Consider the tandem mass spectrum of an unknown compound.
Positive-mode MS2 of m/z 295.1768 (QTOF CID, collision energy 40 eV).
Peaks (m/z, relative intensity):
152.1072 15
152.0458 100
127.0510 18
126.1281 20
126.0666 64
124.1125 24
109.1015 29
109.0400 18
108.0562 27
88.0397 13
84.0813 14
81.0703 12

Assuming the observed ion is [M+H]+, M is 295.1768 - 1.0073 = 294.1695 Da.
10 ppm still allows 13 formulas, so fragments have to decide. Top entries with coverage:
C14H22N4O3 +1.1 ppm, 100%
C11H23FN4O4 -2.8 ppm, 31%
C8H23N8O2P +4.6 ppm, 55%
C12H19FN8 -7.3 ppm, 36%
C12H21F3N4O +9.4 ppm, 50%
Record: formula C14H22N4O3; mass accuracy +1.1 ppm; RDBE 6; chosen by fragment support.
Annotated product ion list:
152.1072 C9H14NO+, loss of C5H9N3O2
152.0458 C6H6N3O2+, loss of C8H17NO
127.0510 C5H7N2O2+, loss of C9H16N2O
126.1281 C8H16N+, loss of C6H7N3O3
126.0666 C5H8N3O+, loss of C9H15NO2
124.1125 C8H14N+, loss of C6H9N3O3
109.1015 C8H13+, loss of C6H10N4O3
109.0400 C5H5N2O+, loss of C9H18N2O2
108.0562 C5H6N3+, loss of C9H17NO3
Likely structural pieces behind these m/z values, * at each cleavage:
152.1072 *C(=O)N1CCC(*)CC(C)(C)C1
152.0458 *C(=O)Nc1ccnc(OC)n1
126.1281 *C1CCN(*)CC(C)(C)C1
126.0666 *Nc1ccnc(OC)n1
What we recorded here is 5-hydroxy-N-(2-methoxypyrimidin-4-yl)-3,3-dimethylazepane-1-carboxamide, with formula C14H22N4O3 and SMILES COc1nccc(NC(=O)N2CCC(O)CC(C)(C)C2)n1.
